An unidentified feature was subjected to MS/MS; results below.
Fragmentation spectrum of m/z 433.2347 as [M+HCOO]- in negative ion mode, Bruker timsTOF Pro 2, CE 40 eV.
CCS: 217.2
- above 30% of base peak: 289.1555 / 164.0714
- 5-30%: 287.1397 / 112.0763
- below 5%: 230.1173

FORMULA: C22H32N2O4
NAME: N-[1-(4-ethoxybenzoyl)piperidin-4-yl]-2-(1-hydroxycyclohexyl)acetamide
SMILES: C1CCCC(O)(CC(=O)NC2CCN(C(=O)c3ccc(OCC)cc3)CC2)C1
